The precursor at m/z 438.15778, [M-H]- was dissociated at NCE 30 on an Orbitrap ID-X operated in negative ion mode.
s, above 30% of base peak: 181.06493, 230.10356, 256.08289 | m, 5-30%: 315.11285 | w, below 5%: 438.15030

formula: C25H21N5O3
precursor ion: C25H20N5O3-
fragments: 256.08289 C12H10N5O2-
groups: amide, benzene ring, pyrazole, pyrimidine
smiles: Cc1cc(NC(=O)C2c3ccccc3Oc3ccccc32)n(-c2nc(=O)c3c([nH]2)CCC3)n1
